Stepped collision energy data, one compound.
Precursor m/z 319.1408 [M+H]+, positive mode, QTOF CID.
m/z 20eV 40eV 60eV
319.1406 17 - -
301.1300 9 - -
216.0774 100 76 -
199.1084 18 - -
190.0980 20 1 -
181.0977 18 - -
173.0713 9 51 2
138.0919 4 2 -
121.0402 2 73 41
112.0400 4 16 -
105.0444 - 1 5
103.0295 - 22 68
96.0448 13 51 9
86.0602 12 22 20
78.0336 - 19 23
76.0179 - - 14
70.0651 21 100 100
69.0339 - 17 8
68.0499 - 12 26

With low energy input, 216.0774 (C11H10N3O2+) is the prominent product ion; with high energy input, 70.0651 (C4H8N+) is.
Q: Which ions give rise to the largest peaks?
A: 216.0774 C11H10N3O2+; 199.1084 C9H15N2O3+; 190.0980 C10H12N3O+; 181.0977 C9H13N2O2+; 173.0713 C10H9N2O+; 121.0402 C6H5N2O+; 112.0400 C5H6NO2+; 103.0295 C6H3N2+
Q: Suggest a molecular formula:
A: C15H18N4O4
Q: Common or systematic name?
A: 4-({3-[(5-cyanopyridin-2-yl)oxy]pyrrolidine-1-carbonyl}amino)butanoic acid
Q: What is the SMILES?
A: N#Cc1ccc(OC2CCN(C(=O)NCCCC(=O)O)C2)nc1
